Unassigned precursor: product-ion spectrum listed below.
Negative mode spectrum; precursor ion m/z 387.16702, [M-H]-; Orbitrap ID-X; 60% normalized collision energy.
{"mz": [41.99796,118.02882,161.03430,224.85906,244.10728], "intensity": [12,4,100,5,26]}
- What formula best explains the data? C19H24N4O5
- Enter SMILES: CCOC(=O)C(C)NC(=O)N1CCC(n2c(=O)[nH]c3ccccc3c2=O)CC1
- Name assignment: ethyl 2-(4-(2,4-dioxo-1,2-dihydroquinazolin-3(4H)-yl)piperidine-1-carboxamido)propanoate
